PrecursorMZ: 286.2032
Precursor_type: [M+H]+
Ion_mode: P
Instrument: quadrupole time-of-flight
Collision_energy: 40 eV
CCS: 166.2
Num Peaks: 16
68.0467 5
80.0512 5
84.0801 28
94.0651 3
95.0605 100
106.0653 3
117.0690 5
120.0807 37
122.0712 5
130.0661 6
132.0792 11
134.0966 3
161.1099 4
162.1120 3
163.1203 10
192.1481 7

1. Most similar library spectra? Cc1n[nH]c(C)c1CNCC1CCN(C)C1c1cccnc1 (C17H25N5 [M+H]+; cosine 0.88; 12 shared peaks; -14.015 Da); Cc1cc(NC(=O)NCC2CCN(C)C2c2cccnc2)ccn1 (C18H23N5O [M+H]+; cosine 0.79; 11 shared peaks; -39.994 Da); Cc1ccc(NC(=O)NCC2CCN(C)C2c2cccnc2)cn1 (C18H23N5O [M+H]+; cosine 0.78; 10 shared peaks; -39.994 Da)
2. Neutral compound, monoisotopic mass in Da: 285.1953
3. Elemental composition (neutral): C16H23N5
4. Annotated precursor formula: C16H24N5+
5. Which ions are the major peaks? 192.1481 C11H18N3+, 132.0792 C9H10N+, 120.0807 C8H10N+, 95.0605 C5H7N2+, 84.0801 C5H10N+
6. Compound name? [(3-methyl-1H-pyrazol-4-yl)methyl]({[(2R,3S)-1-methyl-2-(pyridin-3-yl)pyrrolidin-3-yl]methyl})amine
7. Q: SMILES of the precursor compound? Cc1n[nH]cc1CNCC1CCN(C)C1c1cccnc1
